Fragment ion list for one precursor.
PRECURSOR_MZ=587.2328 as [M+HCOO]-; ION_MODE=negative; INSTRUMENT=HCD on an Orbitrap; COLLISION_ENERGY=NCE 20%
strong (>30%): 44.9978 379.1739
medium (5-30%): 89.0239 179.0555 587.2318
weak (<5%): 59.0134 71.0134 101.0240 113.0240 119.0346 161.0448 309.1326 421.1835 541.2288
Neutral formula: C26H38O12. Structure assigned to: Jasminin. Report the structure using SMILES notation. CC=C1C(OC2OC(CO)C(O)C(O)C2O)OC=C2C(=O)OC3CC(C(C)CO)C(COC(=O)CC21)C3C.
